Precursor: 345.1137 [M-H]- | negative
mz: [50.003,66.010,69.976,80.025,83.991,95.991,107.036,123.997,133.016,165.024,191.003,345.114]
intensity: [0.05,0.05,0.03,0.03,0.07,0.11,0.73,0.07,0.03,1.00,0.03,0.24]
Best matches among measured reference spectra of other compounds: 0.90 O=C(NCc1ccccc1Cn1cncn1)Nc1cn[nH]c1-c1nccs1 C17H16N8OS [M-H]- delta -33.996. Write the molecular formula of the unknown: C15H18N6O2S. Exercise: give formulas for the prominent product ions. 165.024 C6H5N4S-, 107.036 C4H3N4-, 83.991 C3H2NS-. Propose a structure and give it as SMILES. O=C1CCC(NC(=O)Nc2cn[nH]c2-c2nccs2)C2(CCC2)N1. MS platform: Orbitrap ID-X, MSn scans merged into one pseudo-MS2. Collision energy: merged NCE 20/30/40/60.
